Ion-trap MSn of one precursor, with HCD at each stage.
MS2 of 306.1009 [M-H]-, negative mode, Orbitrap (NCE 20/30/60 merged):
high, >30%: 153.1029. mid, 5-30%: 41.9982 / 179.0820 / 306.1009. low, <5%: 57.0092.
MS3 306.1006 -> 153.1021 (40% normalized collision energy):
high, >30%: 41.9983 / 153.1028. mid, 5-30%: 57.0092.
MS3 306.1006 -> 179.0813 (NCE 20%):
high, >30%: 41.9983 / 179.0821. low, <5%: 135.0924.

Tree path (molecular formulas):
C15H17ClN3O2- -(C6H6ClN)-> C9H11N2O2-
Elemental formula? C15H18ClN3O2. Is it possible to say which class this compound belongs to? N-phenylureas. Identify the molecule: 2-(bicyclo[4.1.0]hept-7-ylcarbonyl)-N-(4-chlorophenyl)hydrazinecarboxamide. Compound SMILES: O=C(NNC(=O)C1C2CCCCC21)Nc1ccc(Cl)cc1.
